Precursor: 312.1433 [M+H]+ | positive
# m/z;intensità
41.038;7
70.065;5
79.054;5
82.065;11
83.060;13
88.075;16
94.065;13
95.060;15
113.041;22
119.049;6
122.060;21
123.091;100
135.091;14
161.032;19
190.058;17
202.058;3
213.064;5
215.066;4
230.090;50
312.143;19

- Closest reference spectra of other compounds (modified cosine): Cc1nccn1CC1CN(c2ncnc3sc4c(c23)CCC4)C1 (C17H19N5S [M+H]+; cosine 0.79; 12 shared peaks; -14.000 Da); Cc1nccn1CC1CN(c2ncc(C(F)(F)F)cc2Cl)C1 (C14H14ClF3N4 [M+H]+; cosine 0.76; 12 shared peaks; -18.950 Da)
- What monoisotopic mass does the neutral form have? 311.1358
- What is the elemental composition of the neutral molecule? C14H16F3N5
- Which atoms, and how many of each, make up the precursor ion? C14H17F3N5+
- What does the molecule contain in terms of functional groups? imidazole, pyrimidine, trifluoromethyl
- SMILES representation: c1cn(CC2CN(c3cc(C(F)(F)F)nc(C)n3)C2)c(C)n1
- Instrument: Orbitrap ID-X
- Which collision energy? NCE 45%
